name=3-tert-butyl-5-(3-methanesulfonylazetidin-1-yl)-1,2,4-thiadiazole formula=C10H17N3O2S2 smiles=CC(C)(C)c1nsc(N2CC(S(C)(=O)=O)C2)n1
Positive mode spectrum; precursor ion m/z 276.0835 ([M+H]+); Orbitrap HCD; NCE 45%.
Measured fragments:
57.0698 607
58.9949 356
67.0415 389
69.0446 124
81.0446 266
84.0806 210
86.0058 999
113.0167 582
116.0528 327
169.0795 142
170.0743 339
170.0877 355
193.0101 231
196.0904 330
212.0854 147
276.0839 143
